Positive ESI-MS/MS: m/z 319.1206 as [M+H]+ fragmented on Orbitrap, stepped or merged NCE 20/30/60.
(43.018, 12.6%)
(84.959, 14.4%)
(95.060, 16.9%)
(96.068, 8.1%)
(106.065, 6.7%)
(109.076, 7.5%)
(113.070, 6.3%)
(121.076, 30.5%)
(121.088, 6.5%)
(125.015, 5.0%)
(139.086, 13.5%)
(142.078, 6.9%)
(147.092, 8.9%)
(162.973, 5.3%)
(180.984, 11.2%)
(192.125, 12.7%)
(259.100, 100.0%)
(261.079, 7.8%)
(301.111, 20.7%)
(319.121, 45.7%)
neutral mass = 318.1135
candidate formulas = C17H19ClN2O2 (-0.6 ppm), C9H23ClN4O4S (+1.5 ppm), C12H19ClF4N2O (+3.5 ppm); 27 CHNOPSFCl formulas within 5 ppm
formula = C17H19ClN2O2
precursor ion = C17H20ClN2O2+
neutral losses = H2O (water) to 301.111
smiles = CC(=O)C1C(c2ccc(Cl)cc2)c2c(n[nH]c2C)CC1(C)O
